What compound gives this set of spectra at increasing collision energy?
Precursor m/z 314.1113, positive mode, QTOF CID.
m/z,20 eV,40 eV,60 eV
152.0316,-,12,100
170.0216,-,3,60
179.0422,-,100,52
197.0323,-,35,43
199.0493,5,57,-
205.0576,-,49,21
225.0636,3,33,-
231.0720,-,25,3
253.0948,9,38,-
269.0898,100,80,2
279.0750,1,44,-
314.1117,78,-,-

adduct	[M+H]+
fragments	279.0750 C14H10F3N2O+; 269.0898 C13H12F3N2O+; 253.0948 C13H12F3N2+; 231.0720 C13H9F2N2+; 225.0636 C11H8F3N2+; 205.0576 C11H7F2N2+; 199.0493 C11H7N2O2+; 197.0323 C9H4F3N2+
formula	C14H14F3N3O2
smiles	N#Cc1cc(N2CCCC(O)(C(N)=O)C2)ccc1C(F)(F)F
